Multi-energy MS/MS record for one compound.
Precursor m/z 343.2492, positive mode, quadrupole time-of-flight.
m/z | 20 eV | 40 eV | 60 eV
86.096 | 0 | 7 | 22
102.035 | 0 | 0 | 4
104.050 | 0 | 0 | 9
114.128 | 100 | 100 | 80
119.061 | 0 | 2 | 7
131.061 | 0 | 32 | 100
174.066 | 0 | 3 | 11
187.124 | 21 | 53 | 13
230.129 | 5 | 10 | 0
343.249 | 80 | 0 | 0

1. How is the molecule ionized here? [M+H]+
2. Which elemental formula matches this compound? C20H30N4O
3. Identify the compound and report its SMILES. CCC(c1nc(-c2ccc(N3CCCCC3)cc2)no1)N(CC)CC
